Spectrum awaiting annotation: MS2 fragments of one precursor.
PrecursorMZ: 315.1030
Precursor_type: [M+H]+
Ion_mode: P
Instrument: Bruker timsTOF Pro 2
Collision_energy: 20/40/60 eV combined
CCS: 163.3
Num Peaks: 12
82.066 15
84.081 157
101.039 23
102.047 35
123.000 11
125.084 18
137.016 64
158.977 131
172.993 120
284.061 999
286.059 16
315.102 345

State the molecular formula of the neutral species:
C15H20Cl2N2O
What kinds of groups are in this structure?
amide, secondary amine, benzene ring, pyrrolidine, aryl chloride
Give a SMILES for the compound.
CNCC1CCCN1C(=O)CCc1cccc(Cl)c1Cl
